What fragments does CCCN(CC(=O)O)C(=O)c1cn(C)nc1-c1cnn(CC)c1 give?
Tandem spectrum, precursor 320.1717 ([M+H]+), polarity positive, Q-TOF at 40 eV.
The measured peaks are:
203.093;100 / 175.062;43 / 162.066;10 / 157.052;3 / 148.051;18
134.071;5
